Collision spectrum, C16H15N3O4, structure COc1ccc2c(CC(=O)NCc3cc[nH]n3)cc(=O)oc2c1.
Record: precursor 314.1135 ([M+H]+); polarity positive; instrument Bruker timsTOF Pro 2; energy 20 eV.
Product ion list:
81.045:190|98.072:270|217.050:999|234.077:124|297.090:26|314.115:66
CCS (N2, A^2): 171.8
